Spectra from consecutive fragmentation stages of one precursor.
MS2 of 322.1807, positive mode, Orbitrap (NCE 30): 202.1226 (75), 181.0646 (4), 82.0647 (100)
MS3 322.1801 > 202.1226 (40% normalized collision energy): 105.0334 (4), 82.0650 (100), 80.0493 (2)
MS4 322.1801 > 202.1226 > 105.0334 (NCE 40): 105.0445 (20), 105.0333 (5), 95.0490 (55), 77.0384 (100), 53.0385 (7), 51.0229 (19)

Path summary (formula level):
C21H24NO2+ -(C8H8O)-> C13H16NO+ -(C6H11N)-> C7H5O+
How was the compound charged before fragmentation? [M+H]+
What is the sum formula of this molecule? C21H23NO2
What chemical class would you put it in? Organic oxygen compounds > Organooxygen compounds
Translate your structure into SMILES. O=C(CC1CCCC(CC(=O)c2ccccc2)N1)c1ccccc1
Name: 2-(6-phenacylpiperidin-2-yl)-1-phenylethanone
Reported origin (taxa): Lobelia inflata, Lobelia siphilitica, Lobelia portoricensis, Lobelia davidii
